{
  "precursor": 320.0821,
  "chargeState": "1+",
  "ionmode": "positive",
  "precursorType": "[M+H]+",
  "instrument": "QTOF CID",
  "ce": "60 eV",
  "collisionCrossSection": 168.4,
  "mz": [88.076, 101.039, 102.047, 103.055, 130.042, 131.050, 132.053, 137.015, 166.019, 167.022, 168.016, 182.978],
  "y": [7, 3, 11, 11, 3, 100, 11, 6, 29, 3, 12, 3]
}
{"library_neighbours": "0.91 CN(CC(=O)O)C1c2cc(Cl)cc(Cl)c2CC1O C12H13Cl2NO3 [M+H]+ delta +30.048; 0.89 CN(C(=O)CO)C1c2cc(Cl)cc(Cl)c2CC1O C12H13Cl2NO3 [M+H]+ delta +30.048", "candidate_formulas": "C14H19Cl2NO3 (+2.0 ppm), C13H19ClNO4P (+2.5 ppm), C9H17Cl2F2N5O (-9.4 ppm); 68 CHNOPSFCl formulas within 10 ppm", "formula": "C14H19Cl2NO3", "fragments": "137.015 C8H6Cl+; 131.050 C9H7O+; 88.076 C4H10NO+", "smiles": "C1c2c(Cl)cc(Cl)cc2C(N(C)CC(OC)OC)C1O"}
